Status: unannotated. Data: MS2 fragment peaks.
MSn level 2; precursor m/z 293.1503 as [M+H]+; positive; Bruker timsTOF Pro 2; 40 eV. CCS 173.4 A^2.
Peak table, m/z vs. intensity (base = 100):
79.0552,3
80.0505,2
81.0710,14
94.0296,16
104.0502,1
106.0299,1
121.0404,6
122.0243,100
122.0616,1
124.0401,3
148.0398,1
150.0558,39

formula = C15H20N2O4
name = 4-(2-ethoxypyridine-3-amido)cyclohexane-1-carboxylic acid
smiles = CCOc1ncccc1C(=O)NC1CCC(C(=O)O)CC1
